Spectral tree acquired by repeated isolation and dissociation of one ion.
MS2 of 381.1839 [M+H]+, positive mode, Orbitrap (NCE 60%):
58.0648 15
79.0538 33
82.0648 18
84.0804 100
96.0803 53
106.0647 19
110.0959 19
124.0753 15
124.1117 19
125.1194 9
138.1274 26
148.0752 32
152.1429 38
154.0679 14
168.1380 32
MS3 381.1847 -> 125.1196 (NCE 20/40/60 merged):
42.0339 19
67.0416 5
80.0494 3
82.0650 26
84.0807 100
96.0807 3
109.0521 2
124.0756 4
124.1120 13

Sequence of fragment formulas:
C19H29N2O4S+ -(C11H14NO4S)-> C8H15N+
- Provide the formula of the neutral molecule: C19H28N2O4S
- Elucidated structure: CC(=O)Nc1cc(S(=O)(=O)N2CCCC(CC3CCOC3)C2)ccc1C
